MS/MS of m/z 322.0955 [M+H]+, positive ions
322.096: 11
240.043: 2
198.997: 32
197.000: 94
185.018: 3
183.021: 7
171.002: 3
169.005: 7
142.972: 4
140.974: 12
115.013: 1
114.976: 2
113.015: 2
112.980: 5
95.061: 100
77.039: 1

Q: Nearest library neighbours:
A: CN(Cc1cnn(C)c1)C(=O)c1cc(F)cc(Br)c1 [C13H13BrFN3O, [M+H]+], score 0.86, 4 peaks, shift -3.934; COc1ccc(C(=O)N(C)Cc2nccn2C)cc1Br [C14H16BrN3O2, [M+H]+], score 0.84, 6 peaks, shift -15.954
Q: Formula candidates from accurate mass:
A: C15H16ClN3O3 (+0.6 ppm), C14H8FN9 (-1.4 ppm), C16H11N5O3 (+6.3 ppm); 66 CHNOPSFCl formulas within 10 ppm
Q: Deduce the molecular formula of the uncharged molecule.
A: C15H16ClN3O3
Q: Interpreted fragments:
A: 197.000 C9H6ClO3+, 140.974 C6H2ClO2+, 95.061 C5H7N2+
Q: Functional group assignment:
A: amide, benzene ring, pyrazole, aryl chloride
Q: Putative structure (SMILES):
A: CN(Cc1cnn(C)c1)C(=O)c1cc(Cl)c2c(c1)OCCO2
Q: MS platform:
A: Bruker timsTOF Pro 2
Q: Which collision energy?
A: stepped 20/40/60 eV
Q: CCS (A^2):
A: 175.7
